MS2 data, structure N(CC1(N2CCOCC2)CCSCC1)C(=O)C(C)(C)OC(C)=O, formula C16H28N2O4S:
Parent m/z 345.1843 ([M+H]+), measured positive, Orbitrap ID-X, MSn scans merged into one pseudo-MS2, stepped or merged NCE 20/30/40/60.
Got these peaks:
peak_mz <- c(345.184, 258.116, 216.105, 198.095, 170.100, 130.068, 129.055, 113.042, 88.076, 85.011, 79.054, 77.038, 69.033, 59.049, 43.018, 41.039)
I <- c(100, 33, 6, 51, 10, 7, 11, 59, 36, 6, 25, 6, 27, 10, 13, 13)
label <- c("C16H29N2O4S+", "C12H20NO3S+", "C10H18NO2S+", "C10H16NOS+", "C9H16NS+", "C6H12NS+", "C6H9O3+", "C6H9S+", "C4H10NO+", "C4H5S+", NA, NA, "C4H5O+", "C3H7O+", "C2H3O+", "C3H5+")
